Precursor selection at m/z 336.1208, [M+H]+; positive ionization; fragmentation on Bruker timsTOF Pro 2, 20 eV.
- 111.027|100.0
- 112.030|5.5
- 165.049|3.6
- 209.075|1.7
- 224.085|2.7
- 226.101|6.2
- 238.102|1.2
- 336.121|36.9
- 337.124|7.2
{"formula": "C16H21N3OS2", "smiles": "CC(=O)NC1(c2nc(C)cs2)CCN(Cc2sccc2C)C1", "name": "N-[3-(4-methyl-1,3-thiazol-2-yl)-1-[(3-methylthiophen-2-yl)methyl]pyrrolidin-3-yl]acetamide"}
